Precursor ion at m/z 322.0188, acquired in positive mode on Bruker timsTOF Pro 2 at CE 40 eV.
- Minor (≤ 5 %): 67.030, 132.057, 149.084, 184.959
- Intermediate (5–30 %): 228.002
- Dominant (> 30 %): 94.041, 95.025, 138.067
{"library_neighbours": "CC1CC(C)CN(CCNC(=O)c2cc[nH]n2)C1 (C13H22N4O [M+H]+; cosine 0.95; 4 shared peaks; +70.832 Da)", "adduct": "[M+H]+", "neutral_mass": "321.0113", "formula": "C13H12BrN3O2", "groups": "amide, benzene ring, imidazole, aryl bromide", "smiles": "O=C(c1cnc[nH]1)N1CCOc2ccc(Br)cc2C1"}
